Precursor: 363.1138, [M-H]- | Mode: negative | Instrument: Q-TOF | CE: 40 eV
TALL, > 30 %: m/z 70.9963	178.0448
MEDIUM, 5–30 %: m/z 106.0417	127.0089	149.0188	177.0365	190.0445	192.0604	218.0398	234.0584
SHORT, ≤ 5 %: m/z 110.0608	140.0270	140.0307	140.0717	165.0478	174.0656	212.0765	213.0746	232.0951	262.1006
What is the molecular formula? C16H20N4O4S. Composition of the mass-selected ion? C16H19N4O4S-. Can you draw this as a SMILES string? Cc1nc(-c2cnn(C)c2)sc1C(=O)N(CC(=O)O)C1CCOCC1.
